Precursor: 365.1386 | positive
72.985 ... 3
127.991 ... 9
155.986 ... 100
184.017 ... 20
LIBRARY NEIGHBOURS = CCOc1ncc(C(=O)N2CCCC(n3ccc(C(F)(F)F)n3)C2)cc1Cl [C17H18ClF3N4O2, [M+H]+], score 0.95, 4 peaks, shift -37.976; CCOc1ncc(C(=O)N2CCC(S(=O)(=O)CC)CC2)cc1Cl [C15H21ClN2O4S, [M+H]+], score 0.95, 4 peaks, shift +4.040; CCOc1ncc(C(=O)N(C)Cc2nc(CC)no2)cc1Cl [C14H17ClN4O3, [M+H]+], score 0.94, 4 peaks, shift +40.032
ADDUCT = [M+H]+
NEUTRAL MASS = 364.1302
FORMULA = C17H21ClN4O3
SMILES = CCOc1ncc(C(=O)NC(c2nc(C3CC3)no2)C(C)C)cc1Cl
NAME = 5-chloro-N-[1-(3-cyclopropyl-1,2,4-oxadiazol-5-yl)-2-methylpropyl]-6-ethoxypyridine-3-carboxamide
INSTRUMENT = Bruker timsTOF Pro 2
COLLISION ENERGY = 40 eV
CCS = 192.1
